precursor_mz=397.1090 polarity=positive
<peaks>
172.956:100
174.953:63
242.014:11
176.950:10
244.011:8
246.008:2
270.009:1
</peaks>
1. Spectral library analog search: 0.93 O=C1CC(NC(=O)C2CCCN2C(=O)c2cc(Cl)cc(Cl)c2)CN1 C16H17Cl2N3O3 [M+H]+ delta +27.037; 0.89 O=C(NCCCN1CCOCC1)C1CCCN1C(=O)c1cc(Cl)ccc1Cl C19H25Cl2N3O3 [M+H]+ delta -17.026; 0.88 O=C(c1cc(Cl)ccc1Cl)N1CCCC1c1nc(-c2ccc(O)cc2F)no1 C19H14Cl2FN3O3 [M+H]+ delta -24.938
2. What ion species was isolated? [M+H]+
3. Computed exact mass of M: 396.1007
4. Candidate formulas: C10H24Cl2FN6O3P (+2.2 ppm), C16H18F5N2O2P (-2.2 ppm), C19H22Cl2N2O3 (+2.5 ppm); 202 CHNOPSFCl formulas within 10 ppm
5. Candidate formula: C19H22Cl2N2O3
6. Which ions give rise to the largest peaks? 242.014 C11H10Cl2NO+, 172.956 C7H3Cl2O+
7. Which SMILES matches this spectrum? O=C(C1CCCN1C(=O)c1cc(Cl)ccc1Cl)N1CCOC2(CCC2)C1
8. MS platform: Bruker timsTOF Pro 2
9. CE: 40 eV
10. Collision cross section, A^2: 190.5
